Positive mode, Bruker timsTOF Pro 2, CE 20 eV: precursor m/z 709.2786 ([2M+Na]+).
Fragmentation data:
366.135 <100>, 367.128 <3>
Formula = C17H18FN5O2
Precursor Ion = C34H36F2N10NaO4+
